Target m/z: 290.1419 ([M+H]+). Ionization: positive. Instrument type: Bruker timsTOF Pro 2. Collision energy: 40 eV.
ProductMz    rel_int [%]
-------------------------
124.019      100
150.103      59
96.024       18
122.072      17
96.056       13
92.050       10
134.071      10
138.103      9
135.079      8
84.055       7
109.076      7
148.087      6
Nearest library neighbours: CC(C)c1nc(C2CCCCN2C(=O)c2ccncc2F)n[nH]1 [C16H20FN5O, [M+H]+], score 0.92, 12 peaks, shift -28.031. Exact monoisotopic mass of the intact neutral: 289.1339. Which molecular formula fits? C14H16FN5O. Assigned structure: Cc1nc(C2CCCCN2C(=O)c2ccncc2F)n[nH]1.
